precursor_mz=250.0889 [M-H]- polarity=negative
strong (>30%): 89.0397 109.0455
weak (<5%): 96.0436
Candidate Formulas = C13H14FNO3 (+1.6 ppm), C8H18ClN5S (-3.9 ppm), C13H17NO2S (-7.3 ppm); 17 CHNOPSFCl formulas within 10 ppm
Formula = C13H14FNO3
Fragments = 109.0455 C7H6F-, 89.0397 C7H5-
Groups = carboxylic acid; amide; benzene ring; aryl fluoride
Smiles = c1ccc(F)cc1CCNC(=O)C1CC1C(=O)O
Instrument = Bruker timsTOF Pro 2
Collision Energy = 60 eV
Ccs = 157.9
